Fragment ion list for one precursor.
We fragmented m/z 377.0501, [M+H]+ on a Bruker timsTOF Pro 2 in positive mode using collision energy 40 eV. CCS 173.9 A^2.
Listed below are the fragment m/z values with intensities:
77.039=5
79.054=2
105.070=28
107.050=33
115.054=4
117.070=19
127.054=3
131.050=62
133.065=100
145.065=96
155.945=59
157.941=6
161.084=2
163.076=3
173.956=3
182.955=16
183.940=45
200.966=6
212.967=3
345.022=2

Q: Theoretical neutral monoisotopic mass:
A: 376.0423
Q: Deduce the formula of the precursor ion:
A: C17H18BrN2O3+
Q: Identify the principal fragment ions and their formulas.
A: 183.940 C6H3BrNO+, 155.945 C5H3BrN+, 145.065 C10H9O+, 133.065 C9H9O+, 131.050 C9H7O+
Q: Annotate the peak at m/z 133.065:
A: C9H9O+
Q: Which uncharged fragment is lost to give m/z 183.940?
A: C11H15NO2
Q: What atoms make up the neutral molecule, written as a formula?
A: C17H17BrN2O3
Q: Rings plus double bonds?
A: 10
Q: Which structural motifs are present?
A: amide; methoxy; benzene ring; pyridine; aryl bromide
Q: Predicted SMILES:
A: COCC1(NC(=O)c2ncccc2Br)COc2ccccc2C1
